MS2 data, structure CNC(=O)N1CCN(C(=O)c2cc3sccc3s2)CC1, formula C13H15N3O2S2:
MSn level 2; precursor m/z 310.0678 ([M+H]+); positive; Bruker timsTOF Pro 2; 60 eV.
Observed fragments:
MZ        Rel. Int. assignment
=============================
138.9676  100       C6H3S2+
166.9627  54        C7H3OS2+
94.9954   25
